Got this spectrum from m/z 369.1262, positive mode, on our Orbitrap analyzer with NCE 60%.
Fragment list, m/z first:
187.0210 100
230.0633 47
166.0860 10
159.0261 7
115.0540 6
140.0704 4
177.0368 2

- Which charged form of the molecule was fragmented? [M+H]+
- Neutral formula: C20H20N2O3S
- Translate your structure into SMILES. c1c(OC)cc(=O)n(CCNC(=O)c2ccc(-c3ccsc3)cc2)c1C
